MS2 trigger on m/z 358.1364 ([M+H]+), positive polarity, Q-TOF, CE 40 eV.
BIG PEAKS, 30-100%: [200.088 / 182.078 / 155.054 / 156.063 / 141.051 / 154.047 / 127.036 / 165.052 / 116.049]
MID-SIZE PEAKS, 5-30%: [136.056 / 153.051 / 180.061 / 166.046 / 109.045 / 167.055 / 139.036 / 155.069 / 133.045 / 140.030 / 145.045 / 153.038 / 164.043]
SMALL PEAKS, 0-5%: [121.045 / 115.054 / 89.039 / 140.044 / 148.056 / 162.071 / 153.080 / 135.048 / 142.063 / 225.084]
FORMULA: C19H17F2N3O2
SMILES: N#Cc1cccc(CNC(=O)N2CCOC(c3ccc(F)c(F)c3)C2)c1
NAME: N-[(3-cyanophenyl)methyl]-2-(3,4-difluorophenyl)morpholine-4-carboxamide
